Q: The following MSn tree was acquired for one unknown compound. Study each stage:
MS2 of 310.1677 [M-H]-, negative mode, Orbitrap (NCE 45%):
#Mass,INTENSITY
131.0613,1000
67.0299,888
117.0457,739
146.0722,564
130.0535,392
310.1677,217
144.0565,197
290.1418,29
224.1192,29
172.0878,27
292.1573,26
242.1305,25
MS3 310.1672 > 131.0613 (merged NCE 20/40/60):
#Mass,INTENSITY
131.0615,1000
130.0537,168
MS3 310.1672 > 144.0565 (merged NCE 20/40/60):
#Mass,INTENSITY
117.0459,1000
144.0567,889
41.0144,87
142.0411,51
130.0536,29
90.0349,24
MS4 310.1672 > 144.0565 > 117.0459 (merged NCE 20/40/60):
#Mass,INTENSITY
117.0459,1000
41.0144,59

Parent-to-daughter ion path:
C17H20N5O- -(C9H13N3O)-> C8H7N2-
C17H20N5O- -(C9H14N2O)-> C8H6N3- -(CHN)-> C7H5N2-
Give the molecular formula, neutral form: C17H21N5O
State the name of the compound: rac-(1R,2R)-2-{[(1H-indazol-7-yl)methyl]amino}-4-[(1H-pyrazol-1-yl)methyl]cyclopentan-1-ol
What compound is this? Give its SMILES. OC1CC(Cn2cccn2)CC1NCc1cccc2cn[nH]c12
